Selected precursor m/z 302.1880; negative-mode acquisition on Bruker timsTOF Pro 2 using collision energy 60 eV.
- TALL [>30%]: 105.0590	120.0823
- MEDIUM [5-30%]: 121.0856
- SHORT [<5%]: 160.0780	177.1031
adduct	[M-H]-
neutral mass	303.1947
fragments	160.0780 C10H10NO-, 120.0823 C8H10N-, 105.0590 C7H7N-
formula	C17H25N3O2
smiles	CCc1cccc(NC(=O)CN2CCCC(C(=O)NC)C2)c1
name	1-{[(3-ethylphenyl)carbamoyl]methyl}-N-methylpiperidine-3-carboxamide
